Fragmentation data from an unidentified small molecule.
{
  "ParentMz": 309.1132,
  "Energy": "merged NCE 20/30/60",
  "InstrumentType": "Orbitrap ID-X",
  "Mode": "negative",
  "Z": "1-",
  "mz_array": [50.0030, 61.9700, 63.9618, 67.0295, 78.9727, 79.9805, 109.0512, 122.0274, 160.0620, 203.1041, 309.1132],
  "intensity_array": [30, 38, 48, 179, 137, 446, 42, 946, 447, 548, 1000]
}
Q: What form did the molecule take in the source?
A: [M-H]-
Q: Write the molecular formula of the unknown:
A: C12H18N6O2S
Q: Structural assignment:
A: CCCS(=O)(=O)NCCNc1ccc(-n2cccn2)nn1
